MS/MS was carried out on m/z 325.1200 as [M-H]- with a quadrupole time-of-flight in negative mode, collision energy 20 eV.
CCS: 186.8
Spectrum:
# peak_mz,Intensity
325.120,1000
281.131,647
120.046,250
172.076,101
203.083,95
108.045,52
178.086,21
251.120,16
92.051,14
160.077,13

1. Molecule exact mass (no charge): 326.1267
2. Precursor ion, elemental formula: C18H17N2O4-
3. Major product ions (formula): 281.131 C17H17N2O2-, 172.076 C11H10NO-, 120.046 C7H6NO-
4. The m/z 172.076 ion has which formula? C11H10NO-
5. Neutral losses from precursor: CO2 (carbon dioxide) to 281.131
6. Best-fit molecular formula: C18H18N2O4
7. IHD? 11
8. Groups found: carboxylic acid, amide, benzene ring, pyridine
9. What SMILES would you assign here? C1COC(c2ccncc2)C(NC(=O)c2cccc(C(=O)O)c2)C1
